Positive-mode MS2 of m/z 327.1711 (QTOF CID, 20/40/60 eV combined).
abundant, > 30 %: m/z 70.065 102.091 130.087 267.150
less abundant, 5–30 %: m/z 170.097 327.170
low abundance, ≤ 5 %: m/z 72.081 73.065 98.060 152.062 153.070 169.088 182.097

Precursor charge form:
[M+H]+
Which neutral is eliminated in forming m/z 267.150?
C2H4O2
Suggest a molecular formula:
C19H22N2O3
Give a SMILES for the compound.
COC(=O)C(C)(C)NCC(=O)Nc1ccccc1-c1ccccc1
